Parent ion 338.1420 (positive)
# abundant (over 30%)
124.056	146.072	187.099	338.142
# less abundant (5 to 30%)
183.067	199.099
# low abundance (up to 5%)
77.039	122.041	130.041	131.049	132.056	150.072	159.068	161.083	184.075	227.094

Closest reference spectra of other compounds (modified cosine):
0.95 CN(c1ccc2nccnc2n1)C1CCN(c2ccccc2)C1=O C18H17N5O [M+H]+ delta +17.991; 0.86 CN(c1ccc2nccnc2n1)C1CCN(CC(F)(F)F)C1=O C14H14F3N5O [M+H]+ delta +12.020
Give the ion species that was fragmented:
[M+H]+
What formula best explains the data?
C18H16FN5O
Annotate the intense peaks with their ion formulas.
227.094 C12H11N4O+; 130.041 C7H4N3+; 124.056 C7H7FN+
Inferred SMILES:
CN(c1ccc2nccnc2n1)C1CCN(c2ccccc2F)C1=O
Instrument:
Bruker timsTOF Pro 2
Collision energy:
20/40/60 eV combined
CCS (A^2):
175.3
